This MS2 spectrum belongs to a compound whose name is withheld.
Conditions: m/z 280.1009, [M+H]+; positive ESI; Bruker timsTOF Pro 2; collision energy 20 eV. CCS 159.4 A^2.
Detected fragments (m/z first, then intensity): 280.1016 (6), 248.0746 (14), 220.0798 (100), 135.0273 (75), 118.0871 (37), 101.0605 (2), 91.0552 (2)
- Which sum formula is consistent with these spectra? C14H17NO3S
- Candidate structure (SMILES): COC(=O)C(C)(C)NC(=O)C1Cc2ccccc2S1
